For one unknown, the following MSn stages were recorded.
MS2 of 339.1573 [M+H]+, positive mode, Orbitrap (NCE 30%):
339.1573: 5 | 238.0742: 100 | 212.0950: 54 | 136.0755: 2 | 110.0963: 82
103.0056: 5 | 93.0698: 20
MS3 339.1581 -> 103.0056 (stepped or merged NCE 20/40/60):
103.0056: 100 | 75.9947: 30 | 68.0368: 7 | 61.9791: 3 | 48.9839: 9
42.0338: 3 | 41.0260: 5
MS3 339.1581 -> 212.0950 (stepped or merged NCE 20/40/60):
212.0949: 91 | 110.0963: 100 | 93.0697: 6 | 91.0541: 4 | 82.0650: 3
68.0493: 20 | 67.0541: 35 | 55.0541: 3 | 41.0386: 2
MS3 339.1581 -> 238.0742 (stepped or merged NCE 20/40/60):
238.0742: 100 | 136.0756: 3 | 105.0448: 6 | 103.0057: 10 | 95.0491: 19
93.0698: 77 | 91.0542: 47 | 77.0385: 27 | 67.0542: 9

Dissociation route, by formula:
C16H24ClN4O2+ -(C13H20N2O2)-> C3H4ClN2+
C16H24ClN4O2+ -(C6H9NO2)-> C10H15ClN3+
C16H24ClN4O2+ -(C5H11NO)-> C11H13ClN3O+
FORMULA	C16H23ClN4O2
SMILES	O=C(NC1CCOCC1)N1C2CCC1CC(n1cc(Cl)cn1)C2
NAME	3-(4-chloro-1H-pyrazol-1-yl)-N-(oxan-4-yl)-8-azabicyclo[3.2.1]octane-8-carboxamide
